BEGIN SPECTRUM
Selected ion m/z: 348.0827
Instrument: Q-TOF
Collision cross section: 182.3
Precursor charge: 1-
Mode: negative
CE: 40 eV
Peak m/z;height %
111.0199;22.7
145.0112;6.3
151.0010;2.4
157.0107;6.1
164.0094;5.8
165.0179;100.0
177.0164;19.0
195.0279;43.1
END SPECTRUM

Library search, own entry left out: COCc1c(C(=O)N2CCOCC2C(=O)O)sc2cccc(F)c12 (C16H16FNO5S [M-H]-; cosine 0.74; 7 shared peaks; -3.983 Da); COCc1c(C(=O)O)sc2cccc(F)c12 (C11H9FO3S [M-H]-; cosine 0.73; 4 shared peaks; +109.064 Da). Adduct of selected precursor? [M-H]-. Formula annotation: C16H16FN3O3S. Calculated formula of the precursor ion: C16H15FN3O3S-. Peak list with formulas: 177.0164 C10H6FS-, 165.0179 C9H6FS-, 157.0107 C10H5S-, 145.0112 C9H5S-. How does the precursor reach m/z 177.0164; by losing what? C6H9N3O3. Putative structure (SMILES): COCc1c(C(=O)NC(C)c2nc(C)no2)sc2cccc(F)c12.
